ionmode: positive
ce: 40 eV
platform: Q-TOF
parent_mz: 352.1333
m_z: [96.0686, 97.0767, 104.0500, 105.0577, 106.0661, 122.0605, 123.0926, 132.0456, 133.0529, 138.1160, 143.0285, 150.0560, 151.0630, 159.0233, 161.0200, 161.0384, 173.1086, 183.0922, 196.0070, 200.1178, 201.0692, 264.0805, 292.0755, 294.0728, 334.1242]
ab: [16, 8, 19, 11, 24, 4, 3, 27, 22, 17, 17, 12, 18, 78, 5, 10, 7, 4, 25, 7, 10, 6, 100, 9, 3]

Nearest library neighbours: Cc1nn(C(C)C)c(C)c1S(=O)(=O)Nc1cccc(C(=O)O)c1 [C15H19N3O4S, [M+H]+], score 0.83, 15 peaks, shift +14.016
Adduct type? [M+H]+
MolecularFormula: C16H21N3O4S
Proposed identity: 5-[3,5-dimethyl-1-(propan-2-yl)-1H-pyrazole-4-sulfonamido]-2-methylbenzoic acid
Structure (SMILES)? Cc1ccc(NS(=O)(=O)c2c(C)nn(C(C)C)c2C)cc1C(=O)O
